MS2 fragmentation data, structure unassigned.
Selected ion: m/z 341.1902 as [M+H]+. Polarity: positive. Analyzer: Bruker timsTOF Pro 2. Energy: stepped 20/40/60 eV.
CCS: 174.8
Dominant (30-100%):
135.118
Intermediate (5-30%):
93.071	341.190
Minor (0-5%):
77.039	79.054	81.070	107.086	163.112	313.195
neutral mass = 340.1821
precursor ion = C17H29N2O3S+
fragments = 313.195 C16H29N2O2S+, 135.118 C10H15+, 93.071 C7H9+
formula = C17H28N2O3S
smiles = CS(=O)(=O)N1CCCN(C(=O)C23CC4CC(CC(C4)C2)C3)CC1
name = 1-(adamantane-1-carbonyl)-4-methanesulfonyl-1,4-diazepane
